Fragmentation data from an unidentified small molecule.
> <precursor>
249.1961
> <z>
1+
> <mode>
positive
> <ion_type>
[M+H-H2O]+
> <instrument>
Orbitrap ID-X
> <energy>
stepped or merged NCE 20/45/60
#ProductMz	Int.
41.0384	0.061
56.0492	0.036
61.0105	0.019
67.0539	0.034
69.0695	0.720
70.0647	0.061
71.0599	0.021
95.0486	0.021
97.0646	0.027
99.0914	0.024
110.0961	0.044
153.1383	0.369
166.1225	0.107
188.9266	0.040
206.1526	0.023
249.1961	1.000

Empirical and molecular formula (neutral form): C15H26N2O2. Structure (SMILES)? O=C(C1CCCC1)N1CCN(CC(O)C2CC2)CC1.
